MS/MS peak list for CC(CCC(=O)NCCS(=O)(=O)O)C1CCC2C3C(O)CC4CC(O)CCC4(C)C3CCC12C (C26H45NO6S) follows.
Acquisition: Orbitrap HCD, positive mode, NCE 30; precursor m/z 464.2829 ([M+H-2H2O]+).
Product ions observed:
          m/z    Intensität
===========================
     126.0216           100
     201.1632            52
     215.1789            46
     208.0635            41
     161.1319            29
     175.1479            27
     147.1165            23
     339.2674            23
     149.1319            22
     135.1163            19
     321.2561            17
     189.1642            16
